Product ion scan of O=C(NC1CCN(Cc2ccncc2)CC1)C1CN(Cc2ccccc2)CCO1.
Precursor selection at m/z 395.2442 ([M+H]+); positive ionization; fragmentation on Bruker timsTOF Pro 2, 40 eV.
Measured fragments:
TALL (30-100%)	91.055,175.124
MEDIUM (5-30%)	92.050,170.097,173.108,176.108,395.245
SHORT (0-5%)	121.076
